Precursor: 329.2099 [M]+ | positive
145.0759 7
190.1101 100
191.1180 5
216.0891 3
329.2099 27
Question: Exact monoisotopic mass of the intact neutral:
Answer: 329.2103
Question: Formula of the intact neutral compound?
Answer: C19H27N3O2
Question: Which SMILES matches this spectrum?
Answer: COCCn1cc(NC(=O)NC2CCCCC2C)c2ccccc21
Question: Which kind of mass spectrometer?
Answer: Orbitrap ID-X
Question: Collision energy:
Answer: NCE 20%
